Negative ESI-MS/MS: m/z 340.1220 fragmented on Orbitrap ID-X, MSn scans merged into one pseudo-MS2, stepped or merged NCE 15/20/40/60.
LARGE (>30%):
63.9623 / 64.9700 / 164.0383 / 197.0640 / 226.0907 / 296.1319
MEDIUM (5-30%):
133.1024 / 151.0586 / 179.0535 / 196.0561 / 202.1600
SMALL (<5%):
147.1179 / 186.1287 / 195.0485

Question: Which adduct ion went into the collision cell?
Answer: [M-H]-
Question: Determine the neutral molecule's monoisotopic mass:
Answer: 341.1297
Question: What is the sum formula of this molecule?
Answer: C16H23NO5S
Question: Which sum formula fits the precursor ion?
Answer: C16H22NO5S-
Question: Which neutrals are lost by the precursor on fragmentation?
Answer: CO2 (carbon dioxide) to 296.1319
Question: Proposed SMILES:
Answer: Cc1cc(C)c(S(=O)(=O)N(C)C2CCOC2)c(C)c1CC(=O)O
